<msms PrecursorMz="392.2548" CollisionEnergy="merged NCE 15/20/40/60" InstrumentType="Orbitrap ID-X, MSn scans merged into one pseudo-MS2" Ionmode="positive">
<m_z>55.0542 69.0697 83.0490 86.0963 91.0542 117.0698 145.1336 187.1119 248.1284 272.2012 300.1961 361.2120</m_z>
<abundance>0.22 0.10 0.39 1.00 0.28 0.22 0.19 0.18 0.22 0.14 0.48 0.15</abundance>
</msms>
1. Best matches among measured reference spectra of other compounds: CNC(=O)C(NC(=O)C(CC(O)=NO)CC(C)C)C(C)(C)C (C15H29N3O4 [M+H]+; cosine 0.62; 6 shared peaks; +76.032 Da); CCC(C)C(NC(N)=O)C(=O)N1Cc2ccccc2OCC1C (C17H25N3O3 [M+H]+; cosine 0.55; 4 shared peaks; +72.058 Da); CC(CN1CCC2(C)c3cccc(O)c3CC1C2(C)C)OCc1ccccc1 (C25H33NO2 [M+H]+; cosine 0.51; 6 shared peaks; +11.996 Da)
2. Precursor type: [M+H]+
3. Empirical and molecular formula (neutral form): C21H33N3O4
4. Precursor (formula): C21H34N3O4+
5. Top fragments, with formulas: 300.1961 C19H26NO2+, 248.1284 C14H18NO3+, 187.1119 C13H15O+, 145.1336 C7H17N2O+, 117.0698 C9H9+, 91.0542 C7H7+, 86.0963 C5H12N+, 55.0542 C4H7+
6. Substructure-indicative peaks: 91.0542 = benzyl/tropylium
7. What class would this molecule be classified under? Organic acids and derivatives > Peptidomimetics > Hybrid peptides
8. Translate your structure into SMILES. CNC(=O)C(NC(=O)C(CCCc1ccccc1)C(C)N(O)C=O)C(C)(C)C
